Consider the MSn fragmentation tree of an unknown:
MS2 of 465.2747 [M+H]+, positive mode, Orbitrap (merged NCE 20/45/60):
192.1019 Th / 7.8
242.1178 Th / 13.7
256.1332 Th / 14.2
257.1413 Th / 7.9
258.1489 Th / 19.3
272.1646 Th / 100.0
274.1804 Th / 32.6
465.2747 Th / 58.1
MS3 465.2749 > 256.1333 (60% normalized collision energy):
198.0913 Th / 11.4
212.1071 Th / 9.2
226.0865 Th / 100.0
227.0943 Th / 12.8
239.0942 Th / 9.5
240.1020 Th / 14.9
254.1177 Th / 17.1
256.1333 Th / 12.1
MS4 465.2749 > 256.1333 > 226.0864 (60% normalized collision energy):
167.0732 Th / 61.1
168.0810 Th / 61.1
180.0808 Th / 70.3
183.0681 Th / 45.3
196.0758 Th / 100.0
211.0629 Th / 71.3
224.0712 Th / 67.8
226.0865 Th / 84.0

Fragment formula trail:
C28H37N2O4+ -(C12H19NO2)-> C16H18NO2+ -(C2H6)-> C14H12NO2+
{"formula": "C28H36N2O4", "class": "Emetine alkaloids", "np_class": "Alkaloids; Tyrosine alkaloids", "smiles": "CCC1CN2CCc3cc(OC)c(OC)cc3C2CC1CC1=NCCc2cc(O)c(OC)cc21", "name": "Psychotrine"}
